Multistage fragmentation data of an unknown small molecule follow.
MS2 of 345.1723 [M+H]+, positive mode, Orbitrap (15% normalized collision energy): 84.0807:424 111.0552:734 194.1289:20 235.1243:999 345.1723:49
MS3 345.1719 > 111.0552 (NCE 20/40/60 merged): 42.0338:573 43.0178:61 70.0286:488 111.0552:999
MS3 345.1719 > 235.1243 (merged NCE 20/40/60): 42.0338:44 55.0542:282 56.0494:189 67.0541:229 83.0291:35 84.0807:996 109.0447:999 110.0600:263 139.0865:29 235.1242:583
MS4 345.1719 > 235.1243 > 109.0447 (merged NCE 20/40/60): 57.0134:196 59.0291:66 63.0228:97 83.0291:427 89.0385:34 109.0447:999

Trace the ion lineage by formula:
C18H22FN4O2+ -(C13H15FN2O)-> C5H7N2O+
C18H22FN4O2+ -(C5H6N2O)-> C13H16FN2O+ -(C6H10N2O)-> C7H6F+
Formula: C18H21FN4O2
Smiles: O=C(NCc1ccc(F)cc1)N1CCC(Oc2ccnc(C)n2)CC1
